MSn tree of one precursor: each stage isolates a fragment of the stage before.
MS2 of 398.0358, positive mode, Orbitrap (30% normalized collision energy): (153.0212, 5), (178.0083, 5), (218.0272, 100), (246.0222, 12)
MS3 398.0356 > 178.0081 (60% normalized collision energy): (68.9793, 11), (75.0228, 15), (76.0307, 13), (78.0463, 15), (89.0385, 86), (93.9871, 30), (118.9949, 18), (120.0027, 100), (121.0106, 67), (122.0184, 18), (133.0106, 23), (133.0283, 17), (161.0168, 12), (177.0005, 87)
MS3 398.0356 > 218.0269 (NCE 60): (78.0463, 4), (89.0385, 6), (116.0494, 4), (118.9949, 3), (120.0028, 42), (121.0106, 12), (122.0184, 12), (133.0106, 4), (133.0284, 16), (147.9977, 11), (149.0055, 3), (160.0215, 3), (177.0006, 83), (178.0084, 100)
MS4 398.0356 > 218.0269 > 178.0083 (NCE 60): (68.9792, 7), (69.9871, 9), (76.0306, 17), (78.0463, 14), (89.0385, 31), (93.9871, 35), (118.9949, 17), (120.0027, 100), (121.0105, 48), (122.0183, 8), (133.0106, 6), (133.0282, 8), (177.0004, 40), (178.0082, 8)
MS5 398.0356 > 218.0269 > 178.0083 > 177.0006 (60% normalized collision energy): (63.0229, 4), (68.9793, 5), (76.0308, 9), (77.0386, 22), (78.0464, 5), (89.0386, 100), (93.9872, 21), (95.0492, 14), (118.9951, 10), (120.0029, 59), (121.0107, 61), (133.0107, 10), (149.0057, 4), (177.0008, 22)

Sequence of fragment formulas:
C19H13ClN3O3S+ -(C8H5ClN2O)-> C11H8NO2S+ -(C2H2N)-> C9H6O2S+ -(H)-> C9H5O2S+
ADDUCT: [M+H]+
FORMULA: C19H12ClN3O3S
SMILES: o1nc(-c2ccccc2Cl)nc1Cc1nc(-c2ccc3c(c2)OCO3)cs1
